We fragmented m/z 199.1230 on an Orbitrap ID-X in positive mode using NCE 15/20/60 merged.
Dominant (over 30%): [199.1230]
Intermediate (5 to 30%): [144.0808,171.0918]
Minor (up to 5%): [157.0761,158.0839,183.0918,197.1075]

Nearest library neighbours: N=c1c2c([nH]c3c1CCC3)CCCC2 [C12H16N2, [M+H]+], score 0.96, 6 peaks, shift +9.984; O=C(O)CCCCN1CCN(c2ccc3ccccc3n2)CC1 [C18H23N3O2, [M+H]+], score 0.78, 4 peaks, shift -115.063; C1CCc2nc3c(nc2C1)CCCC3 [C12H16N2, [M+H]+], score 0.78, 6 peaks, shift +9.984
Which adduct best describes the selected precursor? [M+H]+
What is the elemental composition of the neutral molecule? C13H14N2
Which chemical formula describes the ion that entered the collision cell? C13H15N2+
Peak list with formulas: 171.0918 C11H11N2+
DBE: 8
State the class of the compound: Quinolines and derivatives / Benzoquinolines
Best-matching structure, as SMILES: Nc1c2c(nc3ccccc13)CCCC2
Which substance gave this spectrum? Tacrine
